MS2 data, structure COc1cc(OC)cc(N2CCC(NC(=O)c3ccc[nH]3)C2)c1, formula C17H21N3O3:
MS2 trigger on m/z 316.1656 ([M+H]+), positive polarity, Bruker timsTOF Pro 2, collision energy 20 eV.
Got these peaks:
large	223.145 [C12H19N2O2+]	316.166 [C17H22N3O3+]
medium	206.118 [C12H16NO2+]	249.124 [C13H17N2O3+]
small	94.030 [C5H4NO+]
